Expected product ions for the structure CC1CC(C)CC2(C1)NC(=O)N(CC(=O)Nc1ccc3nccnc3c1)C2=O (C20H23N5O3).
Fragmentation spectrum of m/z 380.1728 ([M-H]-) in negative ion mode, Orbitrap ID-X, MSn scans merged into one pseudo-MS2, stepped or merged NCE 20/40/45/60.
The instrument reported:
low [0-5%]: 117.0459 181.1346. mid [5-30%]: 199.0623. high [30-100%]: 41.9983 144.0566 195.1139 209.1295 380.1727.
